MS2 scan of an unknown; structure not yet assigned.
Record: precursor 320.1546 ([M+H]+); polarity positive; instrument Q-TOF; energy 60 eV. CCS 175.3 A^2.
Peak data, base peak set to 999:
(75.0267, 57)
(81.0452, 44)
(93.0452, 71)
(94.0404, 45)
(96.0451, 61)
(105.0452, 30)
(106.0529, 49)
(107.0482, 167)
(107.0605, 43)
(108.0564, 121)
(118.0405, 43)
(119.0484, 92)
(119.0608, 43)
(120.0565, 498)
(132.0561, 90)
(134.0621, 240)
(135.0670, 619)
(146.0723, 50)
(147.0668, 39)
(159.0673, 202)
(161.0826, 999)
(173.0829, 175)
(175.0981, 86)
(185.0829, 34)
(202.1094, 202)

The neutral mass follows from [M+H]+ as 320.1546 - 1.0073 = 319.1473 Da.
Taking C15H21N5OS from the 31 candidates at 10 ppm (+2.0 ppm error, RDBE 8).
Product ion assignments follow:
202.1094 C10H12N5+, loss of C5H10OS
173.0829 C9H9N4+, loss of C6H13NOS
161.0826 C8H9N4+, loss of C7H13NOS
159.0673 C8H7N4+, loss of C7H15NOS
135.0670 C6H7N4+, loss of C9H15NOS
134.0621 C5H12NOS+, loss of C10H10N4
120.0565 C6H6N3+, loss of C9H16N2OS
119.0484 C8H7O+, loss of C7H15N5S
107.0482 C7H7O+, loss of C8H15N5S
Product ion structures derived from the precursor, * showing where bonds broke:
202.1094 *N1CCC(Nc2ccc3nccn3n2)C1
135.0670 *Nc1ccc2nccn2n1
134.0621 *N(*)C(=O)CC(C)SC
120.0565 *c1ccc2nccn2n1
Solution: 1-[3-({imidazo[1,2-b]pyridazin-6-yl}amino)pyrrolidin-1-yl]-3-(methylsulfanyl)butan-1-one (C15H21N5OS), SMILES C1(Nc2ccc3nccn3n2)CCN(C(=O)CC(C)SC)C1.
